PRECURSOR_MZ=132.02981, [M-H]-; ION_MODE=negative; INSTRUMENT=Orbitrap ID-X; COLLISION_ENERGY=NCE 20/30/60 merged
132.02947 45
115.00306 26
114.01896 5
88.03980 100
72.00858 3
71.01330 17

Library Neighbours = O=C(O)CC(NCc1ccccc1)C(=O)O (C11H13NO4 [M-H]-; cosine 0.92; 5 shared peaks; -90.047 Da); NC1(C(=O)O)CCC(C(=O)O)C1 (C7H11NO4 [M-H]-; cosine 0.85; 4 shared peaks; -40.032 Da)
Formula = C4H7NO4
Class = Carboxylic acids and derivatives / Amino acids, peptides, and analogues
Np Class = Amino acids and Peptides; Small peptides
Smiles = NC(CC(=O)O)C(=O)O
Name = L-aspartic acid
Reported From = Caenorhabditis elegans, Homo sapiens, Escherichia coli, Chondria armata and 19 more
